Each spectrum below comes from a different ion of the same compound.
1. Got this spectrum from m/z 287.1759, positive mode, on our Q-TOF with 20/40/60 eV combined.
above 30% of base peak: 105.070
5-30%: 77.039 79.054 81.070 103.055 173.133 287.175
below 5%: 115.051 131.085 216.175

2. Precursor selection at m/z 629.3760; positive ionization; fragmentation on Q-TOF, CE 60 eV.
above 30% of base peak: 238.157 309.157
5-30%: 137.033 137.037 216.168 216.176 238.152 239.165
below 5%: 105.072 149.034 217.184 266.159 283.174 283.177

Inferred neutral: 303.1952 from 287.1759 as [M+H-NH3]+, 303.1934 from 629.3760 as [2M+Na]+
formula	C17H25N3O2
fragments	from the [M+H-NH3]+ precursor, 173.133 C13H17+, 105.070 C8H9+, 81.070 C6H9+, 79.054 C6H7+, 77.039 C6H5+
smiles	Cc1cccc(C2(CNC(C)C(=O)NC(N)=O)CCCC2)c1
name	[2-({[1-(3-methylphenyl)cyclopentyl]methyl}amino)propanoyl]urea
